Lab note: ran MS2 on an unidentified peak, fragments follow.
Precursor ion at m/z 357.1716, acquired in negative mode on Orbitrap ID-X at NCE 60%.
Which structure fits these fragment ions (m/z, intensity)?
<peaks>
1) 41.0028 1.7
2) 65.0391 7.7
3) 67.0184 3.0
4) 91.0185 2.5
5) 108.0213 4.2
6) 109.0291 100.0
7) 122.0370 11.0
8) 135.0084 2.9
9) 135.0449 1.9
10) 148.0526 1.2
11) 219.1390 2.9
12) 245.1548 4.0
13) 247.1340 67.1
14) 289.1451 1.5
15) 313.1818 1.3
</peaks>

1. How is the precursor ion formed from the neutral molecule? [M-H]-
2. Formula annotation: C21H26O5
3. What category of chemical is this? Organooxygen compounds
4. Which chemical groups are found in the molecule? ketone; phenol; benzene ring; long alkyl chain
5. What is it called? Malabaricone C
6. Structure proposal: c1(O)cccc(O)c1C(=O)CCCCCCCCc1ccc(O)c(O)c1
